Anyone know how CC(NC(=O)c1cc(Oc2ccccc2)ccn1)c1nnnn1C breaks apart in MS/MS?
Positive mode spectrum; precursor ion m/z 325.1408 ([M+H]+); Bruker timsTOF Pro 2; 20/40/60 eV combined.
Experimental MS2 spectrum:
77.0386/4.2(C6H5+) 115.0545/35.5 140.0501/4.2(C10H6N+) 142.0656/4.1(C10H8N+) 152.0501/4.0(C11H6N+) 170.0608/100.0(C11H8NO+) 188.0710/2.3 198.0556/12.0(C12H8NO2+) 241.0979/61.0(C14H13N2O2+) 325.1413/5.1(C16H17N6O2+)
Collision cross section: 178.9
